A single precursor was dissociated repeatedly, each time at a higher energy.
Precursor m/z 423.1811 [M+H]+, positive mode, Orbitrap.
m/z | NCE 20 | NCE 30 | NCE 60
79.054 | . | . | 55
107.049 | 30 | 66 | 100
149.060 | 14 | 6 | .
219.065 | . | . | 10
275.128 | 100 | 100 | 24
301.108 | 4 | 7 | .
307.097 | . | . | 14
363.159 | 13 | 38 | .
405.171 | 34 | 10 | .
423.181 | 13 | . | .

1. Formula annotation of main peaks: 405.171 C25H25O5+; 363.159 C23H23O4+; 307.097 C19H15O4+; 275.128 C16H19O4+; 219.065 C12H11O4+; 149.060 C9H9O2+; 79.054 C6H7+
2. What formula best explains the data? C25H26O6
3. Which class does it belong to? Organoheterocyclic compounds > Benzopyrans > 1-benzopyrans
4. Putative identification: 3-[(7S,8S)-5-hydroxy-2,2,7,8-tetramethyl-6-oxo-7,8-dihydropyrano[3,2-g]chromen-10-yl]-3-phenylpropanoic acid
5. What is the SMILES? CC1Oc2c(c(O)c3c(c2C(CC(=O)O)c2ccccc2)OC(C)(C)C=C3)C(=O)C1C
